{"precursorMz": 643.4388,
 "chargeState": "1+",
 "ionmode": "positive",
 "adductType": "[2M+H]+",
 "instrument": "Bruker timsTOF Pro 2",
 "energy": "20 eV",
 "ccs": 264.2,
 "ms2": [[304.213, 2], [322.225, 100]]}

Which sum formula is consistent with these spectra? C16H27N5O2. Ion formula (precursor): C32H55N10O4+. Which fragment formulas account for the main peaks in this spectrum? 322.225 C16H28N5O2+. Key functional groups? amide; alcohol. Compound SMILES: CC1CC(C(=O)NCC2CC(c3nnc(N(C)C)[nH]3)CC2O)C1.
